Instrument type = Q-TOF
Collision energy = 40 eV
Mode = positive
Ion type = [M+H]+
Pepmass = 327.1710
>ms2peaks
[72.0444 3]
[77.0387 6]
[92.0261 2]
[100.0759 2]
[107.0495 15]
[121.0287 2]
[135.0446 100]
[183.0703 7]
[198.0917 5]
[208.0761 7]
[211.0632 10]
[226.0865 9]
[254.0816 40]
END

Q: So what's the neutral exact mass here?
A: 326.1630
Q: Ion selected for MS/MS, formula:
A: C19H23N2O3+
Q: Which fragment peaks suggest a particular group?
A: 135.0446 = methylenedioxybenzyl or methoxybenzoyl; 77.0387 = phenyl
Q: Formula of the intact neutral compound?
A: C19H22N2O3
Q: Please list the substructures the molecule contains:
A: amide; methoxy; benzene ring
Q: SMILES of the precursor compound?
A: CCN(CC)C(=O)c1cccc(NC(=O)c2ccccc2OC)c1
Q: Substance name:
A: N,N-diethyl-3-(2-methoxybenzamido)benzamide
